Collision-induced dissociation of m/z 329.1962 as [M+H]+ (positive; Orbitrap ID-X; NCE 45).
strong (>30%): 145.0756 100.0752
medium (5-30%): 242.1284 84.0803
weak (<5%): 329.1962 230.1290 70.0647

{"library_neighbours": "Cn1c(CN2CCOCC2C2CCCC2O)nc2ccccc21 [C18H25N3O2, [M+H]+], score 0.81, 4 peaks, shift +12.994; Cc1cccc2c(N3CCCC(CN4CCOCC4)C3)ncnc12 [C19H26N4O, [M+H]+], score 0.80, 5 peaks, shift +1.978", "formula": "C18H24N4O2", "fragments": "242.1284 C14H16N3O+, 230.1290 C13H16N3O+, 145.0756 C9H9N2+, 100.0752 C5H10NO+, 84.0803 C5H10N+", "smiles": "C1CCN(C(=O)Cn2c(CN3CCOCC3)nc3ccccc32)C1"}
